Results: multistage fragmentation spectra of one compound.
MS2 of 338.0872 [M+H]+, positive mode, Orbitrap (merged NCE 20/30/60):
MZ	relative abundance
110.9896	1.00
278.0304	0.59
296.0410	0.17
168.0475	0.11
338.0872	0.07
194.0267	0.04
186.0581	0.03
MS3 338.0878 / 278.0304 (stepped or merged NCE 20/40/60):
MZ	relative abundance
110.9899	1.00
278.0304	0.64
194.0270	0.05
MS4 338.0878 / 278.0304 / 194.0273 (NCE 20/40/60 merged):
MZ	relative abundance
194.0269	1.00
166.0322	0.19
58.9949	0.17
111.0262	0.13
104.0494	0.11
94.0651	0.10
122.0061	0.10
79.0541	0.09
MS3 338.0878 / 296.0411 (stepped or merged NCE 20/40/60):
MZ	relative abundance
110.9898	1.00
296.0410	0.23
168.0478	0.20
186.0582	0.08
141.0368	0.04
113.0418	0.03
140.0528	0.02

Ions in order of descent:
C16H20NO3S2+, minus C3H8O gives C13H12NO2S2+, minus C4H4S gives C9H8NO2S+
C16H20NO3S2+, minus C3H6 gives C13H14NO3S2+
FORMULA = C16H19NO3S2
SMILES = CCc1c(C)sc(NC(=O)c2cccs2)c1C(=O)OC(C)C
